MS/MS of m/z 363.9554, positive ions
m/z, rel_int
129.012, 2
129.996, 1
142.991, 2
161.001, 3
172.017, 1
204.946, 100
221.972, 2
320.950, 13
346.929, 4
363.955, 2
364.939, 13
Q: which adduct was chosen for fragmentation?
[M+H]+
What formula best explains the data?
C11H8BrF2N3O2S
What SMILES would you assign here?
c1(OCc2c(F)cc(Br)cc2F)nsc(N)c1C(N)=O
Any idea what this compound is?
5-Amino-3-((4-bromo-2,6-difluorobenzyl)oxy)isothiazole-4-carboxamide
MS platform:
Orbitrap ID-X
Collision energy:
20% (normalized)
